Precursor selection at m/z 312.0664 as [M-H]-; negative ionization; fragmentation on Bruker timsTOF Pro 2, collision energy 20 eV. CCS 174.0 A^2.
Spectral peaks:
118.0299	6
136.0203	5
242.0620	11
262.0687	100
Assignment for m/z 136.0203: C7H3FNO-
From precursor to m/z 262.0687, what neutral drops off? CF2
Q: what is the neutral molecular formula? C15H11F4NO2
From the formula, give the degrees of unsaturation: 9
Candidate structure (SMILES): c1ccc(C(=O)NCc2ccc(F)cc2F)c(OC(F)F)c1
Substance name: 2-(difluoromethoxy)-N-[(2,4-difluorophenyl)methyl]benzamide
